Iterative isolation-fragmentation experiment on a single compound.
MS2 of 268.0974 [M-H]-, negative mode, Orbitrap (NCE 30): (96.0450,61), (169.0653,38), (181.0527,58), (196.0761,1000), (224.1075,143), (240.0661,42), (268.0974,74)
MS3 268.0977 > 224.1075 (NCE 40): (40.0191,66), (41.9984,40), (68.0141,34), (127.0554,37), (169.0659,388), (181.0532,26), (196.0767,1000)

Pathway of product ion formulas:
C16H14NO3- -(CO2)-> C15H14NO-
Formula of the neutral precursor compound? C16H15NO3. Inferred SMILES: O=C(NC1(C(=O)O)CCC1)c1ccc2ccccc2c1.
